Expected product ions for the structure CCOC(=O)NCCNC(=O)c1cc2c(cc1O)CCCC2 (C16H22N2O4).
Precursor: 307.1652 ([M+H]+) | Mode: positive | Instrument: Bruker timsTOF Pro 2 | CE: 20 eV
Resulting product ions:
# Strong (30-100%)
175.076
# Medium (5-30%)
116.071; 133.098; 261.124; 307.166
